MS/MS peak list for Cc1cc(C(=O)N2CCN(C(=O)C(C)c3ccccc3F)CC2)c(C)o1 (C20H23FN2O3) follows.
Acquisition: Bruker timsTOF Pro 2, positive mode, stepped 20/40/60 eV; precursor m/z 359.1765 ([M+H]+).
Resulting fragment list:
(77.0395; 2)
(81.0343; 4)
(103.0547; 11) [C8H7+]
(123.0445; 100) [C7H7O2+]
(123.0604; 14) [C8H8F+]
(209.1291; 5)
(359.1769; 5) [C20H24FN2O3+]
CCS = 186.1
